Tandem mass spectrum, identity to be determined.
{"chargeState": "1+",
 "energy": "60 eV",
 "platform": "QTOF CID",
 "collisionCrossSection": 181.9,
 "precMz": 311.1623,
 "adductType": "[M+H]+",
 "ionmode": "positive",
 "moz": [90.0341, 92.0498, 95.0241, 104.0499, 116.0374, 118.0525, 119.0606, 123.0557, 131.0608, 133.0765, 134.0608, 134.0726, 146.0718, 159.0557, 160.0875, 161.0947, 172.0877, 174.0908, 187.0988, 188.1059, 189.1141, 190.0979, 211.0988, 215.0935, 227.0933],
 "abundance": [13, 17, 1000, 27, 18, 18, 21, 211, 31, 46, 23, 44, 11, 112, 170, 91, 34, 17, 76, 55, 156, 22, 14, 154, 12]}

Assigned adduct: [M+H]+. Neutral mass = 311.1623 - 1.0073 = 310.1550 Da.
There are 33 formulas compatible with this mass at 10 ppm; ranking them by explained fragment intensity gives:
C16H18N6O +2.6 ppm, 94%
C13H19FN6O2 -1.1 ppm, 89%
C14H23N4O2P -2.7 ppm, 86%
C13H22N6OS -8.2 ppm, 86%
Scoring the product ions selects C16H18N6O (mass error +2.6 ppm, RDBE 11).
Explained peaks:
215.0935 C11H11N4O+, loss of C5H8N2
189.1141 C10H13N4+, loss of C6H6N2O
187.0988 C10H11N4+, loss of C6H8N2O
172.0877 C10H10N3+, loss of C6H9N3O
160.0875 C9H10N3+, loss of C7H9N3O
123.0557 C6H7N2O+, loss of C10H12N4
95.0241 C4H3N2O+, loss of C12H16N4
Output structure CCn1cc(C(=O)Nc2cccc(-c3nnc(C)n3C)c2)cn1, formula C16H18N6O.
